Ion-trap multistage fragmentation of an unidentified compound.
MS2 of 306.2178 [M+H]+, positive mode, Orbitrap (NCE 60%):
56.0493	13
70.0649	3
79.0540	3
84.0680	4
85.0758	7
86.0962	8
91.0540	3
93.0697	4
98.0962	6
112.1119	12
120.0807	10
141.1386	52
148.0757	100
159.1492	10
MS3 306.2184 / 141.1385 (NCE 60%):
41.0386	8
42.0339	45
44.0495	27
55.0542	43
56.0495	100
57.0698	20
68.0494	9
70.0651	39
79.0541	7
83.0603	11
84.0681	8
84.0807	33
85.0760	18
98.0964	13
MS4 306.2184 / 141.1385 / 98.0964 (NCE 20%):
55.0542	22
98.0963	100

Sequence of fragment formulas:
C17H28N3O2+, minus C9H11NO2 gives C8H17N2+, minus C2H5N gives C6H12N+
1. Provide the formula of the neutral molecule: C17H27N3O2
2. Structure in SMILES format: CC(C)(O)CN1CCN(C(=O)c2cc3c([nH]2)CCCC3)CC1
